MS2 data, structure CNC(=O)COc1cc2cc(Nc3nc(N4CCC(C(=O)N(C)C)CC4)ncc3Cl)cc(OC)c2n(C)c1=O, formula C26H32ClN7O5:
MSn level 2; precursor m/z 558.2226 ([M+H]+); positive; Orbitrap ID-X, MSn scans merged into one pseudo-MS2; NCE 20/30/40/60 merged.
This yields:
58.065:35 100.076:9 372.087:9 396.087:15 412.118:10 499.187:100 527.181:55 558.222:12
